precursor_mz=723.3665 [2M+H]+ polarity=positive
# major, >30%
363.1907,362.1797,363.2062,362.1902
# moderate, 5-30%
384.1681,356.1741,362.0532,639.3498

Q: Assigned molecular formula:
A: C22H23N3O2
Q: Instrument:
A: Bruker timsTOF Pro 2
Q: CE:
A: 20 eV
Q: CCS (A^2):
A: 251.5
